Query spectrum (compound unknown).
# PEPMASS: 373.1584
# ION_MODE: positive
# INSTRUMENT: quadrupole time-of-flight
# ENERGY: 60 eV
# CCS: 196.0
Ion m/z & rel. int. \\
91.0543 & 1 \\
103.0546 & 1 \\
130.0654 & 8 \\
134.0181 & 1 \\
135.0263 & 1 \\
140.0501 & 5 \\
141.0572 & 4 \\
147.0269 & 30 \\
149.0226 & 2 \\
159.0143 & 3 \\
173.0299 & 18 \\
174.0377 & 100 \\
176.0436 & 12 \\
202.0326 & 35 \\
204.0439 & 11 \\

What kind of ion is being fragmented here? [M+H]+. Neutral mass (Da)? 372.1508. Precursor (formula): C20H25N2O3S+. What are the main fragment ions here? 202.0326 C11H8NOS+; 174.0377 C10H8NS+; 173.0299 C10H7NS+; 130.0654 C9H8N+. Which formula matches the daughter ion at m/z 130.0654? C9H8N+. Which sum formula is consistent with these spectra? C20H24N2O3S. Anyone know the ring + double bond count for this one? 10. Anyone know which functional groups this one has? amide; pyridine; thiophene. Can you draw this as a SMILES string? Cc1nc(-c2ccsc2)ccc1C(=O)N1CCOC2(CCOCC2)CC1.
